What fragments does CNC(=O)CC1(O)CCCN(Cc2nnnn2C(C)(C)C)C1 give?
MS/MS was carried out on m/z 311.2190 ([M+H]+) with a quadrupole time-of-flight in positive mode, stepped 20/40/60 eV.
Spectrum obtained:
(96.0814,0.09) <C6H10N+>
(108.0817,0.03) <C7H10N+>
(112.0765,0.12) <C6H10NO+>
(124.0769,0.05) <C7H10NO+>
(136.0767,0.10) <C8H10NO+>
(138.0923,0.03) <C8H12NO+>
(142.0873,0.04) <C7H12NO2+>
(155.1189,0.04) <C8H15N2O+>
(167.1189,0.18) <C9H15N2O+>
(185.1294,1.00) <C9H17N2O2+>
(255.1570,0.10) <C10H19N6O2+>
(311.2198,0.05) <C14H27N6O2+>
